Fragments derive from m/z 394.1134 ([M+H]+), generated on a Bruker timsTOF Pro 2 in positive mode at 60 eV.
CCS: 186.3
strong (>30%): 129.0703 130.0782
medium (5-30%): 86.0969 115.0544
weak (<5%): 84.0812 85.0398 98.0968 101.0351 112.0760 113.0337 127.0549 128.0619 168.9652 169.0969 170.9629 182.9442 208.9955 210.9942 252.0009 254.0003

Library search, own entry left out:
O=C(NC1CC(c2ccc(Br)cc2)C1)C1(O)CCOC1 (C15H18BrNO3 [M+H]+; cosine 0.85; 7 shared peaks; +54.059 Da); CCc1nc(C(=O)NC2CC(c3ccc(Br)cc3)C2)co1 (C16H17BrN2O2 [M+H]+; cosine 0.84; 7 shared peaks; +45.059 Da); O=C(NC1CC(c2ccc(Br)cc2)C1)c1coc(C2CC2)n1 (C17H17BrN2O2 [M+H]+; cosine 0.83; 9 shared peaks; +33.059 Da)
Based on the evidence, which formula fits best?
C18H24BrN3O2
Propose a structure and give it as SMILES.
O=C(CNC(=O)N1CCCC1c1ccc(Br)cc1)N1CCCCC1
